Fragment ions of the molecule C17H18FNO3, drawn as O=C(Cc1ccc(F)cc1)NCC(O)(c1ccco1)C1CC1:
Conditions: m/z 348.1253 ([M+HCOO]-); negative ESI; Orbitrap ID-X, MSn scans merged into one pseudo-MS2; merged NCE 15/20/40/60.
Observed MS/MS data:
peak_mz: 41.998 44.998 67.019 81.035 96.045 98.061 109.046 124.040 135.026 234.093 302.119
Abundance: 8.1 69.5 7.6 3.4 2.8 2.5 38.4 23.7 6.6 100.0 39.3
label: [CNO-] - [C4H3O-] [C5H5O-] [C5H6NO-] [C5H8NO-] [C7H6F-] [C6H6NO2-] [C8H4FO-] [C13H13FNO2-] [C17H17FNO3-]
